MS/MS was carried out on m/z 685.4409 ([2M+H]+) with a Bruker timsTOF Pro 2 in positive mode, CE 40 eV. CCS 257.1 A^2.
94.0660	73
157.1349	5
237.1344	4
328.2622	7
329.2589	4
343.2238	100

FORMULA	C18H26N6O
FRAGMENTS	343.2238 C18H27N6O+; 94.0660 C6H8N+
SMILES	N(C)C(=O)c1nc(C)c(C)c(N2CCC(NCc3ccn(C)c3)C2)n1
